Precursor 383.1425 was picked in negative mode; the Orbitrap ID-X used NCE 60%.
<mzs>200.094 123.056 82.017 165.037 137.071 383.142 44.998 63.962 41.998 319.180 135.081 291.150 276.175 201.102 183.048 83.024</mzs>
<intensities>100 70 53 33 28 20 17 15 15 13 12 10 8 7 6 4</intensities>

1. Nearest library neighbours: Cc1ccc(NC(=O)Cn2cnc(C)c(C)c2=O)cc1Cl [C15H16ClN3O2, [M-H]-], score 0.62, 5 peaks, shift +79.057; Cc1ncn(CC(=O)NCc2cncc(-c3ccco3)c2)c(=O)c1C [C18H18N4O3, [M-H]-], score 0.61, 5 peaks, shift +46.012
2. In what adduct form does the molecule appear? [M-H]-
3. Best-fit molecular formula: C21H24N2O3S
4. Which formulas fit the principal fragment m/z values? 200.094 C12H12N2O-; 165.037 C9H9OS-; 63.962 O2S-
5. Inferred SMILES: Cc1cc(C)c(S(=O)(=O)Nc2cc3c4c(c2)C(C)C(=O)N4CCC3)c(C)c1
